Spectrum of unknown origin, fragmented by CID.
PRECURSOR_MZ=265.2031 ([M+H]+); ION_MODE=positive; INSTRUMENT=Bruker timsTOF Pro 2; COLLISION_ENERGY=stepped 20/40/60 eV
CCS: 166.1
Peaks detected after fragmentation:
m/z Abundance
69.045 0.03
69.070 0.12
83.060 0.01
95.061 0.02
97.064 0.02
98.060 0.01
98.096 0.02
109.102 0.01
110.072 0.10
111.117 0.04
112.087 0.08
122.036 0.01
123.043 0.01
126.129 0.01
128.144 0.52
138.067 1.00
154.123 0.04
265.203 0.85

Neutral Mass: 264.1950
Precursor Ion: C14H25N4O+
Fragments: 138.067 C6H8N3O+, 128.144 C8H18N+, 69.070 C5H9+
Formula: C14H24N4O
Rdbe: 5
Groups: urea, piperidine, pyrazole
Smiles: Cc1cc(NC(=O)N2CCCCC2C(C)C)nn1C
